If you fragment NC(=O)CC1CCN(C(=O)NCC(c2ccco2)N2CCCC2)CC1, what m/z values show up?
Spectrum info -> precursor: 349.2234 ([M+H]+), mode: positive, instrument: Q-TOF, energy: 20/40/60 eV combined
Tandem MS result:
72.0809 73 C4H10N+
79.0547 94 C6H7+
81.0702 210 C6H9+
82.0656 440 C5H8N+
83.0860 81 C6H11+
84.0815 179 C5H10N+
109.0655 190 C7H9O+
124.0760 137 C7H10NO+
126.0920 999 C7H12NO+
136.0399 137 C7H6NO2+
143.1187 272 C7H15N2O+
152.0716 431 C8H10NO2+
169.0980 830 C8H13N2O2+
207.1134 357 C11H15N2O2+
278.1504 922 C14H20N3O3+
349.2237 618 C18H29N4O3+
Ion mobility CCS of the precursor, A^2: 181.3
